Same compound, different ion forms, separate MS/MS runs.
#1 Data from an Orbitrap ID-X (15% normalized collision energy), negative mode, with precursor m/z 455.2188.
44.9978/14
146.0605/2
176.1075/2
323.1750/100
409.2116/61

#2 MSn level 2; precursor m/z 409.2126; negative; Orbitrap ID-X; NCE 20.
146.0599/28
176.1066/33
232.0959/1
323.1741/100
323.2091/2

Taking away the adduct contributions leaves 410.2206 from 455.2188 as [M+HCOO]-, 410.2199 from 409.2126 as [M-H]-.
Question: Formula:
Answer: C24H30N2O4
Question: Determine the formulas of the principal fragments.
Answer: from the [M+HCOO]- precursor, 409.2116 C24H29N2O4-; 323.1750 C20H23N2O2-; 44.9978 CHO2-
Question: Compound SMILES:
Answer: COC(=O)CCNC(=O)C(Cc1ccccc1)NC(=O)c1ccc(C(C)(C)C)cc1
